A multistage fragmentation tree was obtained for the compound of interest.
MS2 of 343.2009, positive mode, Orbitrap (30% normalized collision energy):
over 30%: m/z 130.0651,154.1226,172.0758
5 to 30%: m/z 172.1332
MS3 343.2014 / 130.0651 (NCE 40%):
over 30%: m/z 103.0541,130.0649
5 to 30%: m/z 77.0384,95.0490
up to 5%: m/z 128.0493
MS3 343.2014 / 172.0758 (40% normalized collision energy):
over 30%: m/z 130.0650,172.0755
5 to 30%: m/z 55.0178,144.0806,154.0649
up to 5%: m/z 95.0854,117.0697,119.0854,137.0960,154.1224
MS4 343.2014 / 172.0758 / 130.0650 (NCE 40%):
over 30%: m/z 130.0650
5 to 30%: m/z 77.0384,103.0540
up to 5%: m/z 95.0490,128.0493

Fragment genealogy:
C20H27N2O3+, minus C11H19NO3 gives C9H8N+
C20H27N2O3+, minus C9H17NO2 gives C11H10NO+, minus C2H2O gives C9H8N+
Which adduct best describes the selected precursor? [M+H]+. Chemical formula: C20H26N2O3. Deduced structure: O=C(O)CC1(CNC(=O)CCc2c[nH]c3ccccc23)CCCCC1.
